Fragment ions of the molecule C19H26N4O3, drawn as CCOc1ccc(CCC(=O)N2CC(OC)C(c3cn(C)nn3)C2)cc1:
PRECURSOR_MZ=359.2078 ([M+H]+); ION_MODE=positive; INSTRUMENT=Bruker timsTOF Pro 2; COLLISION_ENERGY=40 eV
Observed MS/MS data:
82.066 177 C5H8N+
94.066 304 C6H8N+
107.050 514 C7H7O+
108.069 693 C6H8N2+
111.068 152
126.092 390 C7H12NO+
135.081 489 C9H11O+
183.125 999 C8H15N4O+
